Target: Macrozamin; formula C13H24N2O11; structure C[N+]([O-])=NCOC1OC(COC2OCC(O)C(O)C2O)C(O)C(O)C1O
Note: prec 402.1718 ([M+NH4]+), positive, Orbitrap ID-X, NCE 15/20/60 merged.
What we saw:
45.0332 160 C2H5O+
57.0331 554 C3H5O+
61.0392 999 CH5N2O+
69.0330 415 C4H5O+
73.0279 672 C3H5O2+
73.0391 524 C2H5N2O+
85.0279 534 C4H5O2+
91.0497 929 C2H7N2O2+
97.0279 403 C5H5O2+
99.0435 77 C5H7O2+
115.0385 723 C5H7O3+
127.0385 210 C6H7O3+
133.0491 299 C5H9O4+
145.0491 335 C6H9O4+
163.0598 146 C6H11O5+
223.0923 863 C7H15N2O6+
241.0707 145 C11H13O6+
253.1035 158 C8H17N2O7+
259.0813 160 C11H15O7+
295.1024 458 C11H19O9+
